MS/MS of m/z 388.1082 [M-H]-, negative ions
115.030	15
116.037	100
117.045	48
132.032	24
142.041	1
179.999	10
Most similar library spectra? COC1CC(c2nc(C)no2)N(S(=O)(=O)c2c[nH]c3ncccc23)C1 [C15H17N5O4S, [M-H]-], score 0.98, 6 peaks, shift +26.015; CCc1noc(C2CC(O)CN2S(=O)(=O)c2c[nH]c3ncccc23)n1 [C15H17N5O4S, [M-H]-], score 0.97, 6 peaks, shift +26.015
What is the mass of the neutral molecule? 389.1158
Formula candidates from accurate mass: C17H19N5O4S (-0.8 ppm), C14H17F2N5O6 (+2.0 ppm), C20H21ClFN3S (+6.7 ppm), C19H23Cl2F2NO (+7.7 ppm), C17H19F4N3OS (-7.8 ppm); 133 CHNOPSFCl formulas within 10 ppm
Determine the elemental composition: C17H19N5O4S
To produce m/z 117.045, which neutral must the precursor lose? C10H13N3O4S
Which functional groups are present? methoxy, sulfonamide, pyridine, pyrrolidine
Structural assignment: COC1CC(c2nc(C3CC3)no2)N(S(=O)(=O)c2c[nH]c3ncccc23)C1
Instrument: Bruker timsTOF Pro 2
Energy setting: 60 eV
CCS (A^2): 187.7
